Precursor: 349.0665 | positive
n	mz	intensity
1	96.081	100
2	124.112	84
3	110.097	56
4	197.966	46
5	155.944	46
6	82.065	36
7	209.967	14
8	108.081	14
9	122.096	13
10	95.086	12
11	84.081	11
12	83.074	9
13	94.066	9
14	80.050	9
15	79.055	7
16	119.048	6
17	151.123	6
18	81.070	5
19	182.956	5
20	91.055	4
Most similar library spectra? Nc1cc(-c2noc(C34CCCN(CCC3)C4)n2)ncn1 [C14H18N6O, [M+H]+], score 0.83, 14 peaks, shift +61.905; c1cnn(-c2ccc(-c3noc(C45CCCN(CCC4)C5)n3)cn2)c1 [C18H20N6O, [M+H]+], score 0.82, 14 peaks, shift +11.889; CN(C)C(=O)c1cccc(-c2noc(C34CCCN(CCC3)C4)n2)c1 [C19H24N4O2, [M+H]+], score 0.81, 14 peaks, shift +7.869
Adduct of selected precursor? [M+H]+
Based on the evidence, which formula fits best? C15H17BrN4O
What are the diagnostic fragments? 84.081 = tetrahydropyridinium (piperidine type)
Anyone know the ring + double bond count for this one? 9
Identify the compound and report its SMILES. Brc1cncc(-c2noc(C34CCCN(CCC3)C4)n2)c1
Instrument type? Bruker timsTOF Pro 2
Energy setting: 60 eV
CCS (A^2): 182.0
